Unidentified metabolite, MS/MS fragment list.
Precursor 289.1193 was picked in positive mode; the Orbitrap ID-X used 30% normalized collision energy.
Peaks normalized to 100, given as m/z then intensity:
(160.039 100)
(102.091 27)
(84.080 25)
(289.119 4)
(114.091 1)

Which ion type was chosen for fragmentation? [M+H]+. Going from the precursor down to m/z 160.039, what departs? C6H11NO2. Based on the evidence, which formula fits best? C15H16N2O4. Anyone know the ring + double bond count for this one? 9. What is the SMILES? N1(C(=O)CN2C(=O)c3ccccc3C2=O)CC(O)(CC)C1.
